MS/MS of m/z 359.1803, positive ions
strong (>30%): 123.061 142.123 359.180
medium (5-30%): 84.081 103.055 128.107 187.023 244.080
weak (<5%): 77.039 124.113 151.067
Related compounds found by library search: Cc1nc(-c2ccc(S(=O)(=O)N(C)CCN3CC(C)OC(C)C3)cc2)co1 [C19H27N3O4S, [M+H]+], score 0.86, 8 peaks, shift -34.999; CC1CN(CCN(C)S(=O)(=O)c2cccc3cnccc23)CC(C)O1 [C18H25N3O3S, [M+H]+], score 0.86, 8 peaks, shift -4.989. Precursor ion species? [M+H]+. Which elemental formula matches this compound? C17H27FN2O3S. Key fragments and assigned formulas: 244.080 C11H15FNO2S+; 187.023 C8H8FO2S+; 142.123 C8H16NO+; 128.107 C7H14NO+; 123.061 C8H8F+. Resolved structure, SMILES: Cc1cc(S(=O)(=O)N(C)CCN2CC(C)OC(C)C2)cc(C)c1F. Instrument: Bruker timsTOF Pro 2. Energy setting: 20/40/60 eV combined. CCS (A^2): 186.2.
